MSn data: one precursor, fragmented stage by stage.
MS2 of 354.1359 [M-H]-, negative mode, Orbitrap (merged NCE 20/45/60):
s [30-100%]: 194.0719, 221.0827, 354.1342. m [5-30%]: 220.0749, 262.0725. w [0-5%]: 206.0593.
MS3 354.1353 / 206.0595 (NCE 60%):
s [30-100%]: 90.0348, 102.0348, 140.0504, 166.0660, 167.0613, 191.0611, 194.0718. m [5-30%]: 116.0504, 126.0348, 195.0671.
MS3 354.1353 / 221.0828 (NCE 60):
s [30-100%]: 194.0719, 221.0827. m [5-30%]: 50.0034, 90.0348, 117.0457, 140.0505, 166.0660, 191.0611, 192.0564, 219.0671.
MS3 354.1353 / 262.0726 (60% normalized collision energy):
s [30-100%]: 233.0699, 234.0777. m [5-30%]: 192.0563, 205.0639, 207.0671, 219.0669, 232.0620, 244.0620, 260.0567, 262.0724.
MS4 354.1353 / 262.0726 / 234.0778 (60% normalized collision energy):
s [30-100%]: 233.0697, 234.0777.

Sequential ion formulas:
C21H16N5O-, minus C9H10NO gives C12H6N4-
C21H16N5O-, minus C8H7NO gives C13H9N4-
C21H16N5O-, minus C7H8 gives C14H8N5O-, minus CO gives C13H8N5-
- What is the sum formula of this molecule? C21H17N5O
- Structure, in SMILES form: O=C1Nc2cc3[nH]nc(-c4ccncc4)c3cc2CN1Cc1ccccc1
